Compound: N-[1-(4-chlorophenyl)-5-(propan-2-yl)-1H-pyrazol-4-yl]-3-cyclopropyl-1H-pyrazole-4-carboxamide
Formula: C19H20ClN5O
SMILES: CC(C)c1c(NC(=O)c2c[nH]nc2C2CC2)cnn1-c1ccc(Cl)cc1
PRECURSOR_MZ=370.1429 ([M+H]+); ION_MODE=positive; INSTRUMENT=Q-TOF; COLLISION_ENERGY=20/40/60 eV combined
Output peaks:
80.050 11
107.061 21 C6H7N2+
135.056 28 C7H7N2O+
138.011 3
194.049 3 C9H9ClN3+
219.069 6 C12H12ClN2+
236.096 2 C12H15ClN3+
328.096 4 C16H15ClN5O+
370.144 100 C19H21ClN5O+
